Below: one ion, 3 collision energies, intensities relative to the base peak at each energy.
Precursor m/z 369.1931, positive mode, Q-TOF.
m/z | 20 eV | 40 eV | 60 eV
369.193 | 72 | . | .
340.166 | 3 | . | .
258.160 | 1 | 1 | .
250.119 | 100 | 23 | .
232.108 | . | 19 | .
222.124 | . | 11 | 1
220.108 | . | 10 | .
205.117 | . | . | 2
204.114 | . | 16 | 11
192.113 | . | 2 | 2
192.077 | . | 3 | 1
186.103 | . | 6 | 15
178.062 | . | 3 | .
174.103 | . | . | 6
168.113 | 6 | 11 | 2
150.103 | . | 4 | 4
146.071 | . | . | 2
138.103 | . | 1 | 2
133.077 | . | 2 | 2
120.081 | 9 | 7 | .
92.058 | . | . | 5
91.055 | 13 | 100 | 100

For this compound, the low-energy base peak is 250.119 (C12H16N3O3+) and the high-energy base peak is 91.055 (C7H7+).
Adduct: [M+H]+
Formula: C20H24N4O3
Smiles: O=C(Nc1cc(C2CCOCC2)[nH]n1)C1CC(=O)N(Cc2ccccc2)C1
